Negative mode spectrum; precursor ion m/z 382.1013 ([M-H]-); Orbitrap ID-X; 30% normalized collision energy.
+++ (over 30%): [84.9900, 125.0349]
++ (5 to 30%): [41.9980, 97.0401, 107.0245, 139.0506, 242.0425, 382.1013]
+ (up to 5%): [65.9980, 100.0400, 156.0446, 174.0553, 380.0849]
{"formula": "C17H16F3N3O4", "smiles": "COC(=O)c1cnn(CC(=O)NC2(c3ccc(OC(F)(F)F)cc3)CC2)c1"}
